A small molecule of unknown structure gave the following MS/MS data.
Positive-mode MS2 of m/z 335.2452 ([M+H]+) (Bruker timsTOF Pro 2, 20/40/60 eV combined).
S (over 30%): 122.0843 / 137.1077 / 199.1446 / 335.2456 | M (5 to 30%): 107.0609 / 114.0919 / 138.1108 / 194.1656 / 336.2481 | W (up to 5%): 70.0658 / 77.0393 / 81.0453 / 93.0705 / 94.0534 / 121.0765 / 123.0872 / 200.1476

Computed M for [M+H]+: 335.2452 - 1.0073 = 334.2379
There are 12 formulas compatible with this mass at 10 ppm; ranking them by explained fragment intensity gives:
C18H30N4O2 +3.1 ppm, 87%
C11H27FN10O +7.7 ppm, 64%
C11H30N10S +1.1 ppm, 59%
C23H30N2 -8.9 ppm, 58%
Fragment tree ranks C18H30N4O2 first (+3.1 ppm, RDBE 6).
Main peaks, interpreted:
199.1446 C10H19N2O2+, loss of C8H12N2
194.1656 C11H20N3+, loss of C7H11NO2
137.1077 C8H13N2+, loss of C10H18N2O2
122.0843 C7H10N2+, loss of C11H21N2O2
114.0919 C6H12NO+, loss of C12H19N3O
107.0609 C6H7N2+, loss of C12H24N2O2
70.0658 C4H8N+, loss of C14H23N3O2; pyrrolinium (proline/pyrrolidine immonium)
Bond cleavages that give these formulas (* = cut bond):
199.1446 *N(C)C1CCN(C2CCOCC2)C1=O
194.1656 *CC(*)N(C)Cc1cc(C(C)(C)C)[nH]n1
137.1077 *Cc1cc(C(C)(C)C)[nH]n1
122.0843 *c1cc(C(C)(C)C)[nH]n1
With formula C18H30N4O2, the structure that explains the spectrum is C(c1cc(C(C)(C)C)[nH]n1)N(C)C1CCN(C2CCOCC2)C1=O.
